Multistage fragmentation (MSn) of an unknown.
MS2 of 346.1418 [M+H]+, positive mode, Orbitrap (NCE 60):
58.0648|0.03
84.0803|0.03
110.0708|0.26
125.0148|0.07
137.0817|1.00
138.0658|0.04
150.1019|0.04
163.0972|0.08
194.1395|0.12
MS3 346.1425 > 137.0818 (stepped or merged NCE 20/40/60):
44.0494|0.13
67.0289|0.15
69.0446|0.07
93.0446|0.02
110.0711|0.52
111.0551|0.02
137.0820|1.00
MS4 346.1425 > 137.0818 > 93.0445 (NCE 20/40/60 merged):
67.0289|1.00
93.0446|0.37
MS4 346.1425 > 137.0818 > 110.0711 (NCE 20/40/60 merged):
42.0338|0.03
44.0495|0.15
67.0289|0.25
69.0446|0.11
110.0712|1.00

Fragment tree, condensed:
C17H21ClN5O+ -(C11H12ClNO)-> C6H9N4+ -(CH4N2)-> C5H5N2+
C17H21ClN5O+ -(C11H12ClNO)-> C6H9N4+ -(CHN)-> C5H8N3+
Molecular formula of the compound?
C17H20ClN5O
Please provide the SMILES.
CN1CCN(c2cc(NC(=O)Cc3ccc(Cl)cc3)ncn2)CC1
